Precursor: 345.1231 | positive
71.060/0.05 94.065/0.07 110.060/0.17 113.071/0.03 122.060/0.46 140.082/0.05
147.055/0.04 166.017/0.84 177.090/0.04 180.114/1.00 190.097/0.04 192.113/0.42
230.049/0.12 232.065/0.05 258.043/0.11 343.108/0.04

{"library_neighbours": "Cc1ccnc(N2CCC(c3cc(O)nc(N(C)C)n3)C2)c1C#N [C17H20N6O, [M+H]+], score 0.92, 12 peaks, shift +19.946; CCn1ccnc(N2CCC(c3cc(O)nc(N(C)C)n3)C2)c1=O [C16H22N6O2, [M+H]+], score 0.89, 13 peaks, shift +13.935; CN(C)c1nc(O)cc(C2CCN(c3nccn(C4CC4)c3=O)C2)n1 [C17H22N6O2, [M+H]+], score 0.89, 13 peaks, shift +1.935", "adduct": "[M+H]+", "formula": "C16H17ClN6O", "rdbe": "11", "groups": "nitrile, pyridine, pyrrolidine, pyrimidine, aryl chloride", "smiles": "CN(C)c1nc(O)cc(C2CCN(c3nccc(C#N)c3Cl)C2)n1", "instrument": "Bruker timsTOF Pro 2", "collision_energy": "40 eV", "ccs": "179.0"}
